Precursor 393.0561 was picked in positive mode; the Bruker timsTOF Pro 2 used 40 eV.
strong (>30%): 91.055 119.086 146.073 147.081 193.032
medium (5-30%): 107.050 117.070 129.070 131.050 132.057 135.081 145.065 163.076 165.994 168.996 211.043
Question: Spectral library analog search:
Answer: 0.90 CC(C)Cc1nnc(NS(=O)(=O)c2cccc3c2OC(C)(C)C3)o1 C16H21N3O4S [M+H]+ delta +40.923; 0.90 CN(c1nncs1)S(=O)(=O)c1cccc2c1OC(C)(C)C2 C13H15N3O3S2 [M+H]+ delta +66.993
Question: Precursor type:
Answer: [M+H]+
Question: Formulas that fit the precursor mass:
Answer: C9H14F6N2O6S (+2.9 ppm), C15H15F3N2O3S2 (+3.1 ppm), C13H19ClF2O7S (-5.1 ppm); 230 CHNOPSFCl formulas within 10 ppm
Question: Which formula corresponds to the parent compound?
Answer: C15H15F3N2O3S2
Question: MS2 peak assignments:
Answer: 211.043 C10H11O3S+, 168.996 C7H5O3S+, 147.081 C10H11O+, 146.073 C10H10O+, 145.065 C10H9O+, 132.057 C9H8O+, 117.070 C9H9+, 107.050 C7H7O+
Question: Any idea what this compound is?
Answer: 2,2-dimethyl-N-{[4-(trifluoromethyl)-1,3-thiazol-2-yl]methyl}-2,3-dihydro-1-benzofuran-7-sulfonamide
Question: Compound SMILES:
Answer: CC1(C)Cc2cccc(S(=O)(=O)NCc3nc(C(F)(F)F)cs3)c2O1
